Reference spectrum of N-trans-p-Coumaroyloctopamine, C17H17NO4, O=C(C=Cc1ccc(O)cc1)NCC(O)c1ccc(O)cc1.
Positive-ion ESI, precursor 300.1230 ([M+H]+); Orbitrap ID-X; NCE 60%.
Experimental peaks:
ProductMz	I
65.0384	3
91.0540	60
119.0489	100
147.0440	55
